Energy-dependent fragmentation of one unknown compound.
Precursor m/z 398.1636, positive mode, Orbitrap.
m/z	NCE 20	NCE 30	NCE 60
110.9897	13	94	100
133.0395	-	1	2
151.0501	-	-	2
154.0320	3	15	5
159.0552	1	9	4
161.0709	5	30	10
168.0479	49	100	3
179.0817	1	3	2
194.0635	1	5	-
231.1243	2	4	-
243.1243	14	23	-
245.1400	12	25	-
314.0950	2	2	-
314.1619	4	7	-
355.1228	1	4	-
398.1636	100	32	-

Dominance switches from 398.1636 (C20H24N5O2S+) to 110.9897 (C5H3OS+) across the collision energy range.
1. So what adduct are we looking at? [M+H]+
2. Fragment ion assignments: 245.1400 C13H17N4O+; 243.1243 C13H15N4O+; 168.0479 C8H10NOS+; 154.0320 C7H8NOS+; 110.9897 C5H3OS+
3. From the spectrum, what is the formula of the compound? C20H23N5O2S
4. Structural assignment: CCCc1noc(-c2cccnc2N2CCCN(C(=O)c3cccs3)CC2)n1
5. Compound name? 1-[3-(3-PROPYL-1,2,4-OXADIAZOL-5-YL)PYRIDIN-2-YL]-4-(THIOPHENE-2-CARBONYL)-1,4-DIAZEPANE
